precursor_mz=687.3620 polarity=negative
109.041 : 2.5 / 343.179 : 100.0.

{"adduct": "[2M-H]-", "formula": "C18H24N4O3", "fragments": "343.179 C18H23N4O3-", "smiles": "Cc1nc(C(=O)NCC2CC3CCC(C2)N3C(=O)C2CC2)cc(=O)[nH]1", "instrument": "Bruker timsTOF Pro 2", "collision_energy": "20/40/60 eV combined", "ccs": "273.4"}
